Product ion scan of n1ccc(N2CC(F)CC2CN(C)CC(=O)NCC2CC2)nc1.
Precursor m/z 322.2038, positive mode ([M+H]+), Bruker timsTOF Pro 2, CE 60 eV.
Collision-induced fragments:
 mass/charge     Relative
     82.0657           11
    119.0609            8
    120.0563            7
    132.0565           10
    133.0765            9
    134.0720            8
    160.0873          100
    180.0933           48
CCS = 178.6
